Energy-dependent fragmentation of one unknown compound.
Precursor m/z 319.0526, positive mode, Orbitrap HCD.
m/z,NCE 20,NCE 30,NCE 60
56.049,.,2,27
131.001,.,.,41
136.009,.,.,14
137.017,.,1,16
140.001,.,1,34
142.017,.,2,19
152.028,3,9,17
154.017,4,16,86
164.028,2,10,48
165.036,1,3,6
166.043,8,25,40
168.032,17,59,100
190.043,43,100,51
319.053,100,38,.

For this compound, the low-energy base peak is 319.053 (C13H12ClN6S+) and the high-energy base peak is 168.032 (C7H7ClN3+).
adduct: [M+H]+
formula: C13H11ClN6S
name: 5-chloro-N-(1-{thieno[3,2-d]pyrimidin-4-yl}azetidin-3-yl)pyrimidin-2-amine
smiles: Clc1cnc(NC2CN(c3ncnc4ccsc34)C2)nc1
